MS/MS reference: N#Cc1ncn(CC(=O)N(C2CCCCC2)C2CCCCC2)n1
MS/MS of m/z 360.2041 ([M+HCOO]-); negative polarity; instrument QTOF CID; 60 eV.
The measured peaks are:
93.020: 1000
121.015: 121
106.028: 92
78.010: 62
133.016: 38
134.024: 32
162.101: 24
